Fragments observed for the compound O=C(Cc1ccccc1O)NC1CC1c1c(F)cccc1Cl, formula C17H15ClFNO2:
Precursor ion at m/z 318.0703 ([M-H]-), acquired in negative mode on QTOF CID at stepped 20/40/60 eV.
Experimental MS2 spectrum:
	MZ 77.040 relInt 2
	MZ 105.035 relInt 2
	MZ 106.043 relInt 3
	MZ 107.051 relInt 30
	MZ 128.050 relInt 4
	MZ 128.991 relInt 3
	MZ 133.029 relInt 100
	MZ 164.027 relInt 40
	MZ 174.056 relInt 4
	MZ 318.071 relInt 38
